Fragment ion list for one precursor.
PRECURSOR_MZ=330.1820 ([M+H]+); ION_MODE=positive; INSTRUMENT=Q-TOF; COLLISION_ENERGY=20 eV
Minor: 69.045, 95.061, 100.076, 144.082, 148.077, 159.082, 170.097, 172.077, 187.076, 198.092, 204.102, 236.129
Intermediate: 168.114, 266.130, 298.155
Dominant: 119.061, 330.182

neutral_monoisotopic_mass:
329.1739
Determine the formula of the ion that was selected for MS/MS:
C18H24N3O3+
For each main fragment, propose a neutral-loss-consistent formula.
298.155 C17H20N3O2+; 266.130 C16H16N3O+; 119.061 C7H7N2+
Composition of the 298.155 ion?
C17H20N3O2+
Losses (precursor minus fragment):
CH4O (methanol) to 298.155
Molecular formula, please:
C18H23N3O3
Anyone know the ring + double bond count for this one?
9
What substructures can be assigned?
amide; methoxy; benzene ring; pyrrolidine; imidazole
Q: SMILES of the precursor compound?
C(OC)c1cccc(CC(=O)N2CC(OC)CC2c2ncc[nH]2)c1
